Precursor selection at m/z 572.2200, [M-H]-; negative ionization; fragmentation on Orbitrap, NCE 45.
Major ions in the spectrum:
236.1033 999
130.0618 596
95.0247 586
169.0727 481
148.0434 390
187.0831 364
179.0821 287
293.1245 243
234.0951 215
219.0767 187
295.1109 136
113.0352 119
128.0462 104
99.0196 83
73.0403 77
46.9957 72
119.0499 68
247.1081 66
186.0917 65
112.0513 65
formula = C27H35N5O7S
smiles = CSCCC(NC(=O)C(Cc1ccccc1)NC(=O)CNC(=O)CNC(=O)C(N)Cc1ccc(O)cc1)C(=O)O
name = MET-enkephalin
